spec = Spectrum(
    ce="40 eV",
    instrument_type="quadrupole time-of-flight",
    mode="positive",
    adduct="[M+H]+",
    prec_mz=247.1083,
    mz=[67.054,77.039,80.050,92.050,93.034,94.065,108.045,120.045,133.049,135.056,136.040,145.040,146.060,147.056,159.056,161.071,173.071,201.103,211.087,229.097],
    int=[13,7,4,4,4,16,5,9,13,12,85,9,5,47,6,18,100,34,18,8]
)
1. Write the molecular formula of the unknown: C13H14N2O3
2. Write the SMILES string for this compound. O=C(O)C1CCCN(c2nc3ccccc3o2)C1
